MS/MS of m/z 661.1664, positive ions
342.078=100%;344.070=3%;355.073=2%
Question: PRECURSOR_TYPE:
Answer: [2M+Na]+
Question: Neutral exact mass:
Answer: 319.0878
Question: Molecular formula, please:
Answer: C16H17NO4S
Question: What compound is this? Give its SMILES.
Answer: COc1cc(C(=O)NC(C)c2cccs2)cc2c1OCCO2
Question: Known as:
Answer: 8-methoxy-N-[1-(thiophen-2-yl)ethyl]-2,3-dihydro-1,4-benzodioxine-6-carboxamide
Question: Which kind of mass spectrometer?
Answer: Bruker timsTOF Pro 2
Question: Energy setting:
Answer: 40 eV
Question: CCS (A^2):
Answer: 239.1
